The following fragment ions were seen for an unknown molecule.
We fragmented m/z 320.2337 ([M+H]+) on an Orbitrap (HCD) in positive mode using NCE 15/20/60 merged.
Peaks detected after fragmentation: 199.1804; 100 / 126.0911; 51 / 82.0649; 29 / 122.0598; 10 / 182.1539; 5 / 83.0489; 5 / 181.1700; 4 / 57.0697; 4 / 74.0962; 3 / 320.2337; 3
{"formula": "C18H29N3O2", "smiles": "CCCCNC(=O)CC1CCN(C(=O)c2[nH]c(C)cc2C)CC1"}
